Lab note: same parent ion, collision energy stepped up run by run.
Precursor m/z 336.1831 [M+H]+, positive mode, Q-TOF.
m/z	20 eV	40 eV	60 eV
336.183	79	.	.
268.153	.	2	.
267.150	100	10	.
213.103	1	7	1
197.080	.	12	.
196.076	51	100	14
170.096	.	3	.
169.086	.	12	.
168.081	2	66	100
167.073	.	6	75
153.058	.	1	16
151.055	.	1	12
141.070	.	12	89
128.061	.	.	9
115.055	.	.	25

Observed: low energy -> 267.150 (C17H19N2O+) base peak; high energy -> 168.081 (C12H10N+) base peak.
Molecular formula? C19H21N5O. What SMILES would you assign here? Cc1nc(-c2ccccc2)ccc1C(=O)NC(C)C(C)n1cncn1. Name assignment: 2-methyl-6-phenyl-N-[3-(1H-1,2,4-triazol-1-yl)butan-2-yl]pyridine-3-carboxamide.
